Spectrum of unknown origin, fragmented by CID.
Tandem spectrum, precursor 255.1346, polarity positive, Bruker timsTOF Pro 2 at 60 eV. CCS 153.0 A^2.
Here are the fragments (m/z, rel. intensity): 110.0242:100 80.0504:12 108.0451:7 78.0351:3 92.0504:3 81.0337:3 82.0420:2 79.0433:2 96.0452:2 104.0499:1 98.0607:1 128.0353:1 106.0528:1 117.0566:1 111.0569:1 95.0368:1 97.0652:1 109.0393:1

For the [M+H]+ case the neutral comes to 255.1346 - 1.0073 = 254.1273 Da.
Entry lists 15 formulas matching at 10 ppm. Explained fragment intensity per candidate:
C12H18N2O4 +2.6 ppm, 100%
C10H15FN6O -7.1 ppm, 100%
C12H19ClN4 -9.8 ppm, 25%
Coverage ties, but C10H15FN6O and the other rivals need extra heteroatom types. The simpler C12H18N2O4 is right (+2.6 ppm; RDBE 5).
Main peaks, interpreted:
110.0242 C5H4NO2+, loss of C7H15NO2
108.0451 C6H6NO+, loss of C6H13NO3
80.0504 C5H6N+, loss of C7H13NO4
Cleaved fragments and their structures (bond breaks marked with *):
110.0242 *C(=O)c1cc(C)on1
Structure: COCC1CC(OC)CN1C(=O)c1cc(C)on1 (C12H18N2O4).
